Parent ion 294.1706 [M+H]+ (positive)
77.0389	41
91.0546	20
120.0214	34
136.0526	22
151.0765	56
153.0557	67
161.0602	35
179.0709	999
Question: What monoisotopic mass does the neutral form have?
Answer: 293.1627
Question: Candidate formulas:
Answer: C9H20F5N5 (-1.9 ppm), C16H23NO4 (+2.1 ppm), C17H19N5 (-2.5 ppm), C16H24ClN3 (-8.7 ppm); 14 CHNOPSFCl formulas within 10 ppm
Question: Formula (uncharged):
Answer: C16H23NO4
Question: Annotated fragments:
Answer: 179.0709 C10H11O3+; 153.0557 C8H9O3+; 151.0765 C9H11O2+
Question: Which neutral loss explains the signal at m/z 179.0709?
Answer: C6H13NO
Question: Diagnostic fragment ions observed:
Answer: 91.0546 = benzyl/tropylium; 77.0389 = phenyl
Question: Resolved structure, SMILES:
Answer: COc1cc(CNCC2(O)CCCC2)cc2c1OCCO2
Question: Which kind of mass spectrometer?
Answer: Bruker timsTOF Pro 2
Question: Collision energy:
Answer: 40 eV
